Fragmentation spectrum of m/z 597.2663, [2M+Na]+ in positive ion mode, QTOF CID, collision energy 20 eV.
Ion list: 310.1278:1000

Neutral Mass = 287.1382
Formula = C14H17N5O2
Fragments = 310.1278 C14H17N5NaO2+
